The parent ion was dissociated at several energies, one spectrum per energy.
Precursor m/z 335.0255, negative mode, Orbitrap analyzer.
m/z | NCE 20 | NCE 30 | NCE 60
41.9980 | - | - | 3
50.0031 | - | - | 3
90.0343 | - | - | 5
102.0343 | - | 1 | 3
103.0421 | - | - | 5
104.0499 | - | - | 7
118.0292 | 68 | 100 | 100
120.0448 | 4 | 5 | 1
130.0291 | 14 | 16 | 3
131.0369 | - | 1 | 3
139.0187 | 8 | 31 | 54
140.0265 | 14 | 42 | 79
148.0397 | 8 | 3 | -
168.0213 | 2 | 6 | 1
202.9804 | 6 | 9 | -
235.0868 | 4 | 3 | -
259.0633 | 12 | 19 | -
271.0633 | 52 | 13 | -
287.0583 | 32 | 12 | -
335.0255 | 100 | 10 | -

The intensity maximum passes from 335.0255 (C15H12ClN2O3S-) at low energy to 118.0292 (C7H4NO-) at high energy.
Note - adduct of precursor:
[M-H]-
Top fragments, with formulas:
140.0265 C7H7ClN-; 130.0291 C8H4NO-; 118.0292 C7H4NO-
What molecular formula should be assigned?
C15H13ClN2O3S
Structure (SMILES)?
Cc1ccc(NS(=O)(=O)Cc2noc3ccccc23)c(Cl)c1
